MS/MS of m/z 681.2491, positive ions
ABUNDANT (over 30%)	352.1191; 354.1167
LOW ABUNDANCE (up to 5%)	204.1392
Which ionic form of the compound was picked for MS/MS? [2M+Na]+
Monoisotopic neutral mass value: 329.1295
So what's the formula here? C18H20ClN3O
Deduce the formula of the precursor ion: C36H40Cl2N6NaO2+
Which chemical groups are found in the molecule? amide, benzene ring, pyrazole, aryl chloride
Write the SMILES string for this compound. Cn1cc(C(=O)NC2CC2c2ccc(Cl)cc2)c(C2CCC2)n1
Instrument: Bruker timsTOF Pro 2
Collision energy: 40 eV
Collision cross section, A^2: 257.0
